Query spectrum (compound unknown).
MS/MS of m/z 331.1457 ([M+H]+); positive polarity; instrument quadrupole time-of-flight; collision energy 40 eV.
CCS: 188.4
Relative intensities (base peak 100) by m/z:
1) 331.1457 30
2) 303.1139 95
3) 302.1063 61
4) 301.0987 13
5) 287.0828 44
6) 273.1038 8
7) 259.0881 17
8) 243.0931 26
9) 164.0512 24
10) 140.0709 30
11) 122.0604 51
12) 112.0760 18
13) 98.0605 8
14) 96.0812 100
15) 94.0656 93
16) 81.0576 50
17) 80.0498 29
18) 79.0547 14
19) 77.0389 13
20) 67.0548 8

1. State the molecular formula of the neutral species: C18H19FN2O3
2. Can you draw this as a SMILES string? CCOc1ccc(C=Cc2ncc(C(=O)O)c(C(C)C)n2)cc1F
